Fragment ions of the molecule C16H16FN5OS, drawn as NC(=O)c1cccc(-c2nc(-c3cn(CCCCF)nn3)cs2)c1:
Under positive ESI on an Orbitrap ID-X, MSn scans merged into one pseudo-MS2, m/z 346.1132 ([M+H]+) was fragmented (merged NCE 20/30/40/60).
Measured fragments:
strong (>30%): 70.9948 128.0493 162.0371 [C9H8NS+] 172.0591 198.0244 199.0323 205.0430 [C10H9N2OS+] 217.0431 227.0274 244.0539 270.0698 298.1010 318.1068 319.0908 346.1126 [C16H17FN5OS+]
medium (5-30%): 55.0541 [C4H7+] 58.9949 147.0551 152.0528 231.0588
